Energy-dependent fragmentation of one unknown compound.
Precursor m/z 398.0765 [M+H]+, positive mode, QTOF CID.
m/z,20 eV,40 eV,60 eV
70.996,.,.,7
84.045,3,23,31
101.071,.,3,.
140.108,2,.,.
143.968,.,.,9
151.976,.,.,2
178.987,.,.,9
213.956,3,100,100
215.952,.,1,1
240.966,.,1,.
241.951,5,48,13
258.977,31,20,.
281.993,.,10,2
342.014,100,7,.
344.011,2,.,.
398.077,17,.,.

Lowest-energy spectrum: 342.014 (C13H13ClN3O2S2+) on top. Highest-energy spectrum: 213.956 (C8H5ClNS2+) on top.
{"fragments": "342.014 C13H13ClN3O2S2+; 258.977 C9H8ClN2OS2+; 241.951 C9H5ClNOS2+; 213.956 C8H5ClNS2+; 84.045 C4H6NO+", "formula": "C17H20ClN3O2S2", "smiles": "n1c(CC(=O)NC2CC(=O)N(C(C)(C)C)C2)csc1-c1ccc(Cl)s1"}
